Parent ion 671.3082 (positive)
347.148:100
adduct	[2M+Na]+
formula	C18H20N4O2
instrument	Bruker timsTOF Pro 2
collision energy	40 eV
ccs	247.6
